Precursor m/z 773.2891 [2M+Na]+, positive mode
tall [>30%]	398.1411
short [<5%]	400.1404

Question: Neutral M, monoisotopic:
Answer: 375.1504
Question: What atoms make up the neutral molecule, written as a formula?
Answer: C20H25NO4S
Question: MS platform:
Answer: Bruker timsTOF Pro 2
Question: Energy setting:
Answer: 40 eV
Question: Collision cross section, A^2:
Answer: 277.3
